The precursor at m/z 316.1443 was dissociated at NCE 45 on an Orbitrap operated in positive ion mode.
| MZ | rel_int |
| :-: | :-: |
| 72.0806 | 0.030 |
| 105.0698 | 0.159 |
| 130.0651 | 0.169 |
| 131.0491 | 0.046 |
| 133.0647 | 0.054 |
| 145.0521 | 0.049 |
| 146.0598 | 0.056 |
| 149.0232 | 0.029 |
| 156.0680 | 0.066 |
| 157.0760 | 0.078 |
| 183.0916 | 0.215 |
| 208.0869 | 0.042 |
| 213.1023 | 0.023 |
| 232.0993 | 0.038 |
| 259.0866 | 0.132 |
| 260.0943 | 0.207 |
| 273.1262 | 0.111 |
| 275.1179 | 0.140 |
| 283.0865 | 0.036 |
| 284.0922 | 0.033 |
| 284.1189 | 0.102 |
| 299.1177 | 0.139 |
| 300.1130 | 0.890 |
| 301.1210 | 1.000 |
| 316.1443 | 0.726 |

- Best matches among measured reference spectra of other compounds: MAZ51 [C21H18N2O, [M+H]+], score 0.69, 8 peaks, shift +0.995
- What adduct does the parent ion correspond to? [M+H]+
- Which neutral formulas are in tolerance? C20H17N3O (-0.4 ppm), C12H27ClNO4P (+1.3 ppm), C10H23FN3O5P (+3.5 ppm); 19 CHNOPSFCl formulas within 5 ppm
- Deduce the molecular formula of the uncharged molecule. C20H17N3O
- Give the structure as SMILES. COc1ccccc1-c1ccnc2c(-c3ccccc3)c(C)nn12
